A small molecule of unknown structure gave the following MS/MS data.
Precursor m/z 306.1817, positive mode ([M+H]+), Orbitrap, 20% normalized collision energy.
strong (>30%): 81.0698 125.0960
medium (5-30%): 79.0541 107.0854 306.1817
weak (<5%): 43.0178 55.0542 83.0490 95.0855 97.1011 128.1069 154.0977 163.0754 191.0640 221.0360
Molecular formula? C16H23N3O3
Propose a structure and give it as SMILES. C=CCC1(C(=O)N2CCC(c3nc(C)no3)C2)CCOCC1
